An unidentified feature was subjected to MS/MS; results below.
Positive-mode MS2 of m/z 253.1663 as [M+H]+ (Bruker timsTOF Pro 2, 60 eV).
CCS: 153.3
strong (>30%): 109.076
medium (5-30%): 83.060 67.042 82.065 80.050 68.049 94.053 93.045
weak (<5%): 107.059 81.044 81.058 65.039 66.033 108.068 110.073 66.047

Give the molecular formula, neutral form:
C12H20N4O2
Q: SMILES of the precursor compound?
C1(C(N)=O)C(C)OCCN1CCc1cnn(C)c1
